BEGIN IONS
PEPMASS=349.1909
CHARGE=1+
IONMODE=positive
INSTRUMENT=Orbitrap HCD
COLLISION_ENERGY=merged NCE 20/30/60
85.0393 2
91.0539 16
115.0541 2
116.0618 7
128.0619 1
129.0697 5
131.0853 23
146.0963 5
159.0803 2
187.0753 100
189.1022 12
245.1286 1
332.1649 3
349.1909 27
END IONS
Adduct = [M+H]+
Formula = C22H24N2O2
Smiles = c1ccc(C2CN(C(=O)c3oc4c(C)ccc(C)c4c3C)CC2N)cc1
